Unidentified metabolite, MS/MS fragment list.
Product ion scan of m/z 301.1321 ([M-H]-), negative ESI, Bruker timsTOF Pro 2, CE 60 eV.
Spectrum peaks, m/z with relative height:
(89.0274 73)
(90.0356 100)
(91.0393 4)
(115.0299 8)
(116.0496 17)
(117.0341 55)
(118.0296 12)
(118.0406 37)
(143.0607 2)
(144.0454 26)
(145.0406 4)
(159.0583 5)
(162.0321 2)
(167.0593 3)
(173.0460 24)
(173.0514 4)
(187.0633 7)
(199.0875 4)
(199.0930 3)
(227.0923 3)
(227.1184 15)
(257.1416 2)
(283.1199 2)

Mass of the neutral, [M-H]- basis: 301.1321 + 1.0073 = 302.1394 Da
Formula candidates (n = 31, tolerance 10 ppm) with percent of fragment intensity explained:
C13H15FN8 -3.3 ppm, 95%
C15H18N4O3 +4.9 ppm, 98%
C9H19N8O2P +8.3 ppm, 97%
C12H20ClFN6 -9.3 ppm, 92%
The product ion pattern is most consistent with C15H18N4O3 (mass error +4.9 ppm, RDBE 9).
Formulas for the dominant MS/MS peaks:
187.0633 C9H7N4O-, loss of C6H10O2
173.0460 C8H5N4O-, loss of C7H12O2
118.0406 C6H4N3-, loss of C9H13NO3
90.0356 C6H4N-, loss of C9H13N3O3
Identified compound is 3-[1-(1H-1,2,3-benzotriazole-5-carbonyl)piperidin-2-yl]propanoic acid; C15H18N4O3; C1CCCN(C(=O)c2ccc3[nH]nnc3c2)C1CCC(=O)O
